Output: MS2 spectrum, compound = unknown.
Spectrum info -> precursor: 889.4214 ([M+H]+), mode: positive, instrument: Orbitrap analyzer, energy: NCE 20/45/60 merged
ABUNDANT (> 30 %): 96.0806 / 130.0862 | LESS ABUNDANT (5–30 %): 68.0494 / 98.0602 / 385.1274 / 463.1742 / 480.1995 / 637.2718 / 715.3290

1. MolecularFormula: C49H54F2N8O6
2. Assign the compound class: Fluorenes
3. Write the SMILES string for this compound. n1c(C2C3CCC(C3)N2C(=O)C(NC(=O)OC)C(C)C)[nH]c2cc(-c3ccc4c(c3)C(F)(F)c3cc(-c5cnc(C6CC7(CC7)CN6C(=O)C(NC(=O)OC)C(C)C)[nH]5)ccc3-4)ccc12
4. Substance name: Ledipasvir
